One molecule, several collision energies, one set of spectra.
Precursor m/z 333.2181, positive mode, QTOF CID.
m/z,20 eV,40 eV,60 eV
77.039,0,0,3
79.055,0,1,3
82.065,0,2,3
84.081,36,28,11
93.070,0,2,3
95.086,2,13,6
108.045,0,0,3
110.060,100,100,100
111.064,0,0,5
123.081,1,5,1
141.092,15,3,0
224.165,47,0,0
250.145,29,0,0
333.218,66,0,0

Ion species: [M+H]+. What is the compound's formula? C19H28N2O3. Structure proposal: Cc1cnccc1OC1CCN(C(=O)CCC2CCOCC2)CC1.
